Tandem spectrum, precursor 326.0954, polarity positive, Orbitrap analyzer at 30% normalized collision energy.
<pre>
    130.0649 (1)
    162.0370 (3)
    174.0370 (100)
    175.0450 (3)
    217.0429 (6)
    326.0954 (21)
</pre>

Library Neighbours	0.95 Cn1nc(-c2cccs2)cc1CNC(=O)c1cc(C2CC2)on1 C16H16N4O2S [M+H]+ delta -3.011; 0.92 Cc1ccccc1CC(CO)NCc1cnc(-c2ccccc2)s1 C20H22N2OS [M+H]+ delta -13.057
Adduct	[M+H]+
Formula	C17H15N3O2S
Fragments	217.0429 C11H9N2OS+, 174.0370 C10H8NS+
Rdbe	12
Smiles	O=C(NCc1cccnc1-c1cccs1)c1cc(C2CC2)on1
